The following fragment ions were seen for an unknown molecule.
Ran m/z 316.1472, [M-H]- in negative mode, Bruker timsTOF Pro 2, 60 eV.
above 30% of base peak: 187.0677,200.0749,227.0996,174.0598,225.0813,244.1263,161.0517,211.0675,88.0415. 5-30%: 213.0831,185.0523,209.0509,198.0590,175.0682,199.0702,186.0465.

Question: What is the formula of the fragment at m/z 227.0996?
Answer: C14H12FN2-
Question: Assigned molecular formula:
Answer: C17H20FN3O2
Question: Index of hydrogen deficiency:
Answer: 9
Question: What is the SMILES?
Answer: N1(C(=O)COC)CCCCC1c1nc(-c2cccc(F)c2)c[nH]1
